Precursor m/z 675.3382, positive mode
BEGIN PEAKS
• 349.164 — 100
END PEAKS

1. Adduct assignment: [2M+Na]+
2. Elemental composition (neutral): C18H22N4O2
3. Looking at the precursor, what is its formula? C36H44N8NaO4+
4. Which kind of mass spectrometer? Bruker timsTOF Pro 2
5. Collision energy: stepped 20/40/60 eV
6. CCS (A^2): 249.9
